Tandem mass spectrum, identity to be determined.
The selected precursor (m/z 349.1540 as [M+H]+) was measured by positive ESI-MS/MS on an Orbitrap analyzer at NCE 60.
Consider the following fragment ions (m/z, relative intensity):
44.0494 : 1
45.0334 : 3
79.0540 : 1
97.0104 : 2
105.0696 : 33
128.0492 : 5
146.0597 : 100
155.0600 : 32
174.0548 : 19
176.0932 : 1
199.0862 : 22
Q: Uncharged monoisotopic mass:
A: 348.1474
Q: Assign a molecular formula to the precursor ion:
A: C21H21N2O3+
Q: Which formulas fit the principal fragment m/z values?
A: 155.0600 C10H7N2+, 146.0597 C9H8NO+, 105.0696 C8H9+
Q: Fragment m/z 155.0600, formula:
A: C10H7N2+
Q: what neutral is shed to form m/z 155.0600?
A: C11H14O3
Q: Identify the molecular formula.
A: C21H20N2O3
Q: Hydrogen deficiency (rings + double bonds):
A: 13
Q: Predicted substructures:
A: ester; amide; benzene ring; pyridine
Q: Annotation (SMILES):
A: C(C(=O)OCCNC(=O)c1ccc2ccccc2n1)c1ccc(C)cc1
Q: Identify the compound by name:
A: 2-[(2-quinolinylcarbonyl)amino]ethyl (4-methylphenyl)acetate
